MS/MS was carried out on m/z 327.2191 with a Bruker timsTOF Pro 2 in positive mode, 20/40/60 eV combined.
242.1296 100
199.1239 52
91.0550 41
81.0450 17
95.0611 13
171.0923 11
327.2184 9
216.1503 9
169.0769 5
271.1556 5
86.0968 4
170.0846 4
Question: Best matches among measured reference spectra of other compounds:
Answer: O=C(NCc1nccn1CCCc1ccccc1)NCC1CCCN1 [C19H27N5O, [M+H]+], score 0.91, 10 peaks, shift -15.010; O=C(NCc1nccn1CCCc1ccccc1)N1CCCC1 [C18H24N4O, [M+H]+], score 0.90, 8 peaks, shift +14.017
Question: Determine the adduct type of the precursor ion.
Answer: [M+H]+
Question: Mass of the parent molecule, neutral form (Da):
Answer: 326.2107
Question: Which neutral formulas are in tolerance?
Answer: C19H26N4O (+3.6 ppm), C15H31FO6 (+4.2 ppm), C15H32ClFN2O2 (-5.6 ppm); 18 CHNOPSFCl formulas within 10 ppm
Question: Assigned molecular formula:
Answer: C19H26N4O
Question: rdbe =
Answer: 9
Question: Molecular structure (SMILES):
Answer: CC1(C)CCN1C(=O)NCc1nccn1CCCc1ccccc1
Question: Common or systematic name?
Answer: 2,2-dimethyl-N-{[1-(3-phenylpropyl)-1H-imidazol-2-yl]methyl}azetidine-1-carboxamide
